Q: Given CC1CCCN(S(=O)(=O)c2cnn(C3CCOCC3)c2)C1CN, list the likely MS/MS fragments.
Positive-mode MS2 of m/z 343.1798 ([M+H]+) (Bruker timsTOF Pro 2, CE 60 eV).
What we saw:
strong (>30%): 130.992 [C3H3N2O2S+]
medium (5-30%): 83.025 83.051 [C5H7O+] 85.066 [C5H9O+] 96.082 [C6H10N+] 98.097 [C6H12N+] 121.077 [C7H9N2+] 215.050 [C8H11N2O3S+]
Ion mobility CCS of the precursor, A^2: 188.2
